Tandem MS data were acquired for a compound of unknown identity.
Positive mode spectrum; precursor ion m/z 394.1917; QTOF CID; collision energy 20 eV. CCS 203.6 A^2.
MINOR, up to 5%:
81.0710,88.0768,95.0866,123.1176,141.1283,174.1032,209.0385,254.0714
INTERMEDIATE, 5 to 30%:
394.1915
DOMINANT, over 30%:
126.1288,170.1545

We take [M+H]+, so the intact neutral weighs 394.1917 - 1.0073 = 393.1844 Da.
Accurate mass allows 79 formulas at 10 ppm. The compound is C18H27N5O3S (+2.4 ppm, 8 rings plus double bonds).
So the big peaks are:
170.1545 C10H20NO+, loss of C8H8N4O2S
126.1288 C8H16N+, loss of C10H12N4O3S
88.0768 C4H10NO+, loss of C14H18N4O2S
Portions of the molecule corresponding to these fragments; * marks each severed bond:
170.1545 *CNC(CCO)C1CCCCC1
88.0768 *CNC(*)CCO
Structure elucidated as CS(=O)(=O)c1ccc(-n2nnnc2CNC(CCO)C2CCCCC2)cc1; its formula is C18H27N5O3S.
